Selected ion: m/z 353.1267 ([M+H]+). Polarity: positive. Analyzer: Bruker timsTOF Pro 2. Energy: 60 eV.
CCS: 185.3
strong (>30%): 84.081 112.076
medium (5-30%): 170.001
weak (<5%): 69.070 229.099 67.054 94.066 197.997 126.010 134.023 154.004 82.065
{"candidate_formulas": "C17H21ClN2O4 (+1.2 ppm), C18H16F4N2O (-1.3 ppm), C21H15F3N2 (+2.0 ppm), C11H22ClN6O3P (+4.2 ppm), C11H21F4N2O4P (+5.4 ppm); 87 CHNOPSFCl formulas within 10 ppm", "formula": "C17H21ClN2O4", "fragments": "170.001 C7H5ClNO2+; 112.076 C6H10NO+; 84.081 C5H10N+; 69.070 C5H9+", "rdbe": "8", "smiles": "CCCC(=O)N1CCCC(C(=O)Nc2ccc(Cl)c(C(=O)O)c2)C1"}
